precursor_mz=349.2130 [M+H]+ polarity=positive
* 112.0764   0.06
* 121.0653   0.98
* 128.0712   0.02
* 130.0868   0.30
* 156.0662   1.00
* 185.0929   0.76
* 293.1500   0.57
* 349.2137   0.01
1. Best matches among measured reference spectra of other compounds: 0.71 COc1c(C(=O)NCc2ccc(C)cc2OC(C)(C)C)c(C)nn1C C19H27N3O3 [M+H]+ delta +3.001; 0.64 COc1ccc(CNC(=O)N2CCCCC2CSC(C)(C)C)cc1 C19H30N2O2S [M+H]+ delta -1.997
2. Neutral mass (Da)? 348.2049
3. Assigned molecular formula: C19H28N2O4
4. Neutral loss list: C4H8 (butene) to 293.1500
5. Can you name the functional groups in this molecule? ester; methoxy; urea; benzene ring; piperidine
6. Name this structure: tert-butyl 1-{[(4-methoxyphenyl)methyl]carbamoyl}piperidine-4-carboxylate
7. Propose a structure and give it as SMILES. COc1ccc(CNC(=O)N2CCC(C(=O)OC(C)(C)C)CC2)cc1
8. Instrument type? Bruker timsTOF Pro 2
9. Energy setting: 20 eV
10. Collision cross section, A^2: 191.1
